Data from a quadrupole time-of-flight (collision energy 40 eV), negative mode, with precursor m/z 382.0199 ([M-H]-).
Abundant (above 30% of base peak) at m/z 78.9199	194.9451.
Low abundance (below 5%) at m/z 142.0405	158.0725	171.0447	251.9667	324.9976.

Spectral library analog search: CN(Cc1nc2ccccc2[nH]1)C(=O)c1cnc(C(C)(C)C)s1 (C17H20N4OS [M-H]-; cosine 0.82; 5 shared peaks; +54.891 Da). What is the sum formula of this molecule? C18H14BrN3O2. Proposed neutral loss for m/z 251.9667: C8H6N2. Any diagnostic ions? 78.9199 = bromide. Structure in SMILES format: CN(Cc1nc2ccccc2[nH]1)C(=O)c1cc2cccc(Br)c2o1.
